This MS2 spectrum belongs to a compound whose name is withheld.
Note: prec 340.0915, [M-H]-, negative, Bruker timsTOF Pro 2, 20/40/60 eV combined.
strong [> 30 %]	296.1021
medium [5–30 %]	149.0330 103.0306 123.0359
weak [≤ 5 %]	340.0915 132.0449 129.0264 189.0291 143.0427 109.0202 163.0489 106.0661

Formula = C15H14F3N3O3
Smiles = Cc1cn(CC(=O)Nc2cccc(CC(=O)O)c2)nc1C(F)(F)F
Name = 2-(3-{2-[4-methyl-3-(trifluoromethyl)-1H-pyrazol-1-yl]acetamido}phenyl)acetic acid
